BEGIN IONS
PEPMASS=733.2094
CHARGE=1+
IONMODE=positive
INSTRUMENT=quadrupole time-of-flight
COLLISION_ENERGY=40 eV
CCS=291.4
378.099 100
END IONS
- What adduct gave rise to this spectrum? [2M+Na]+
- Give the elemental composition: C16H21NO6S
- Precursor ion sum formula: C32H42N2NaO12S2+
- Label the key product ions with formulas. 378.099 C16H21NNaO6S+
- Rings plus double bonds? 7
- Groups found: carboxylic acid, amide, sulfone, methoxy, benzene ring, pyrrolidine
- In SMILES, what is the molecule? COc1ccc(S(=O)(=O)CC(C)C(=O)N2CCC(C(=O)O)C2)cc1
